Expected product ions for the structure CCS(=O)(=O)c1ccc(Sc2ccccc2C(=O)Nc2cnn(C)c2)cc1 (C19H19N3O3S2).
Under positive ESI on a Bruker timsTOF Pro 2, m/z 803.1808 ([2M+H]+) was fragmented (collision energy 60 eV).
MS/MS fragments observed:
> 30 %: 212.029	213.037 | 5–30 %: 241.067	276.999 | ≤ 5 %: 98.071	214.027	258.988
Collision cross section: 263.4
